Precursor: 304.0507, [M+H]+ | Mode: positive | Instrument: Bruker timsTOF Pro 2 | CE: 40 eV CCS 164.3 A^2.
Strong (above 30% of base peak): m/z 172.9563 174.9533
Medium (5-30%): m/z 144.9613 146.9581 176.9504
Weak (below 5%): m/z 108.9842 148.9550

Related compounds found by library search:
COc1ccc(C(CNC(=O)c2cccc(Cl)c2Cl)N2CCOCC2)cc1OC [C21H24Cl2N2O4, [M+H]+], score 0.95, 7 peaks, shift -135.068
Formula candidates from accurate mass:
C13H15Cl2NO3 (+1.7 ppm), C11H11ClFN3O4 (+4.0 ppm), C6H12Cl2FN7O2 (+6.8 ppm), C6H9ClF3N7O2 (-8.0 ppm); 57 CHNOPSFCl formulas within 10 ppm
Proposed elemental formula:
C13H15Cl2NO3
Exercise: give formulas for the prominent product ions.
172.9563 C7H3Cl2O+, 144.9613 C6H3Cl2+
Resolved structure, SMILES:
CC(C)CC(NC(=O)c1ccc(Cl)cc1Cl)C(=O)O
